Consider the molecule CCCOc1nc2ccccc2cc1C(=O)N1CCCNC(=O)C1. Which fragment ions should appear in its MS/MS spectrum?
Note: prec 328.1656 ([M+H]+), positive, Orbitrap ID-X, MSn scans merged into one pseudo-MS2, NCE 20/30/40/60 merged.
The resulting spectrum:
| m/z | rel. int. |
|---|---|
| 44.049 | 7 |
| 63.023 | 3 |
| 70.065 | 16 |
| 88.039 | 4 |
| 89.039 | 9 |
| 116.049 | 35 |
| 116.071 | 12 |
| 128.049 | 10 |
| 146.060 | 3 |
| 162.055 | 4 |
| 171.055 | 4 |
| 172.039 | 14 |
| 174.055 | 5 |
| 190.050 | 100 |
| 214.087 | 12 |
| 215.082 | 48 |
| 229.097 | 12 |
| 258.124 | 23 |
| 286.119 | 87 |
| 328.166 | 4 |
